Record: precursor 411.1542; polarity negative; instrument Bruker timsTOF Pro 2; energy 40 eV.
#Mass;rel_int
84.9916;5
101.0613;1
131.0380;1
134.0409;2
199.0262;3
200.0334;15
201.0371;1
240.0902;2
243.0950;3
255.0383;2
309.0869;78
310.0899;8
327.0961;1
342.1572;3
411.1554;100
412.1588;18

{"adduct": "[M-H]-", "fragments": "200.0334 C9H5F3NO-, 84.9916 CF3O-", "formula": "C20H23F3N2O4", "smiles": "O=C(c1cc2ccc(OC(F)(F)F)cc2[nH]1)N1CCC(OC2CCOCC2)CC1", "name": "2-[4-(oxan-4-yloxy)piperidine-1-carbonyl]-6-(trifluoromethoxy)-1H-indole"}
